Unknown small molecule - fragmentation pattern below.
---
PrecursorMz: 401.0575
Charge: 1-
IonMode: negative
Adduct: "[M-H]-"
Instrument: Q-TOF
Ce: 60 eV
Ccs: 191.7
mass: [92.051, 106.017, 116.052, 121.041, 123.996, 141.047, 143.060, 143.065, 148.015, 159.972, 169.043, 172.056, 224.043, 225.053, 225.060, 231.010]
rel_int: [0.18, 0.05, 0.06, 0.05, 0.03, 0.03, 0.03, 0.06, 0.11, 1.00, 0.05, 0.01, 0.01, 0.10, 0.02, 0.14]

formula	C19H16Cl2N4O2
smiles	CN(CC(=O)Nc1ccc(Cl)c(Cl)c1)C(=O)c1cnn(-c2ccccc2)c1
